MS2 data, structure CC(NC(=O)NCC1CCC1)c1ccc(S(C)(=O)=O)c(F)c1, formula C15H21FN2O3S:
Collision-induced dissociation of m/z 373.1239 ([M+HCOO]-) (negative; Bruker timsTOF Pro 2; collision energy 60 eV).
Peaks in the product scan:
above 30% of base peak | 89.0394 / 153.0008 [C7H5O2S-] / 173.0079 [C7H6FO2S-]
5-30% | 102.0351 / 122.0398 / 233.1065
below 5% | 78.9863 [CH3O2S-] / 105.0342 / 174.0219 / 186.0049
CCS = 188.7
